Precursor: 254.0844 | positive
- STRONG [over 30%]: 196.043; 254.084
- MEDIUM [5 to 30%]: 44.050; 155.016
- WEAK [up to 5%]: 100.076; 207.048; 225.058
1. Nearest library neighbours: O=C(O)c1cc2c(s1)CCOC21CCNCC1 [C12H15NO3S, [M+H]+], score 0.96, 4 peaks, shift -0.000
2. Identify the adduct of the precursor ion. [M+H]+
3. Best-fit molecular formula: C12H15NO3S
4. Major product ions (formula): 196.043 C9H10NO2S+; 155.016 C7H7O2S+; 44.050 C2H6N+
5. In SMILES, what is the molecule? C1Cc2cc(C(=O)O)sc2C2(CCNCC2)O1
6. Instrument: Orbitrap ID-X
7. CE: 20% (normalized)
